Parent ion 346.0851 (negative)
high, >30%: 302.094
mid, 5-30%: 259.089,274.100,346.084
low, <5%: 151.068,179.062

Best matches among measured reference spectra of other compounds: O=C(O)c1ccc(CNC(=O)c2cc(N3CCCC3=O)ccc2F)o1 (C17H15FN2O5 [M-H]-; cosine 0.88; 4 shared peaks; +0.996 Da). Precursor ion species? [M-H]-. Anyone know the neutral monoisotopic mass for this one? 347.0917. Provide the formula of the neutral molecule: C16H14FN3O5. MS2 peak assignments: 302.094 C15H13FN3O3-; 274.100 C14H13FN3O2-; 259.089 C14H12FN2O2-. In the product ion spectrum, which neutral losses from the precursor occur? CO2 (carbon dioxide) to 302.094. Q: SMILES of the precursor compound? O=C(O)c1ccc(CNC(=O)c2cc(N3CCNC3=O)ccc2F)o1. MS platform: Bruker timsTOF Pro 2. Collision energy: 20 eV. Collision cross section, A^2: 177.2.
